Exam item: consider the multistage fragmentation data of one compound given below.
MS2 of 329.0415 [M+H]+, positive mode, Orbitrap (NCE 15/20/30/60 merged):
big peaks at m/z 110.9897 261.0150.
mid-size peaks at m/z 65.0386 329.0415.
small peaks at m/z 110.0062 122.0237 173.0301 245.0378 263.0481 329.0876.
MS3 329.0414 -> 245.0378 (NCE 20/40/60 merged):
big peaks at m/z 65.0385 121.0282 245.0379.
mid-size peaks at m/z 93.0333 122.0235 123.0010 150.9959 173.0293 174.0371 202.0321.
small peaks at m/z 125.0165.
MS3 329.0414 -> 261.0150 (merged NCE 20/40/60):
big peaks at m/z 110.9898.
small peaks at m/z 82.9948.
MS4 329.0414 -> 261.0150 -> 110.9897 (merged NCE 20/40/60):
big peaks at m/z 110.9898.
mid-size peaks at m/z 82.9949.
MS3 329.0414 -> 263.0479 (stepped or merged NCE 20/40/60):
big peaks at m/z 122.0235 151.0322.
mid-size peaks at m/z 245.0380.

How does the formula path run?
C16H13N2O2S2+ -(C4H4S)-> C12H9N2O2S+
C16H13N2O2S2+ -(C4H4O)-> C12H9N2OS2+ -(C7H6N2S)-> C5H3OS+
Provide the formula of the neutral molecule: C16H12N2O2S2. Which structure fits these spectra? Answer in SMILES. O=C(c1cccs1)N1N=C(c2cccs2)CC1c1ccco1.
